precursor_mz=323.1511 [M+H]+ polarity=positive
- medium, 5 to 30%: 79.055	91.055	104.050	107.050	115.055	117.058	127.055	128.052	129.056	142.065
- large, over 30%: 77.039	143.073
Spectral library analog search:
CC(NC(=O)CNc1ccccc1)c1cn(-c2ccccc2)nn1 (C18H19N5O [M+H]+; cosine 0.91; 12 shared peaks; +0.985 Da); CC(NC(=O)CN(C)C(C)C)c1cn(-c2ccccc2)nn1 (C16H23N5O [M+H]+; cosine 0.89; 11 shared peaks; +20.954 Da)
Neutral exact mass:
322.1430
Which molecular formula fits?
C18H18N4O2
Fragmentation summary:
143.073 C10H9N+; 107.050 C7H7O+; 104.050 C7H6N+; 91.055 C7H7+; 77.039 C6H5+
Name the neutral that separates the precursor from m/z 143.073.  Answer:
C8H10N3O2
Title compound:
2-(2-hydroxyphenyl)-N-[1-(1-phenyl-1H-1,2,3-triazol-4-yl)ethyl]acetamide
Elucidated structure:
CC(NC(=O)Cc1ccccc1O)c1cn(-c2ccccc2)nn1
MS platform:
Bruker timsTOF Pro 2
Which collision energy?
60 eV
